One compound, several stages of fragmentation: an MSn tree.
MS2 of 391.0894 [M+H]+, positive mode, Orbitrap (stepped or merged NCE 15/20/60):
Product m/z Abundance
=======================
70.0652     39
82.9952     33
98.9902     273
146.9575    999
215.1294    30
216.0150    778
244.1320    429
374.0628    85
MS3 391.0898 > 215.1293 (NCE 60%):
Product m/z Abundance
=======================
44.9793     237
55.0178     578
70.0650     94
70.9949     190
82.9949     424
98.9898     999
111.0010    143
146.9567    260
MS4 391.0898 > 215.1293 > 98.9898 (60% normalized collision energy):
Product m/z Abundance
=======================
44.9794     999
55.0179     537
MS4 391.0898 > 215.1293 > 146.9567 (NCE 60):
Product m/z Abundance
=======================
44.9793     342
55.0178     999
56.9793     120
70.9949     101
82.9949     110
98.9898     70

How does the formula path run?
C17H19N4O3S2+ -(C5H4O3S2)-> C12H15N4+
{"formula": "C17H18N4O3S2", "smiles": "NCc1ccc(-c2noc(C3CCCN3S(=O)(=O)c3cccs3)n2)cc1"}
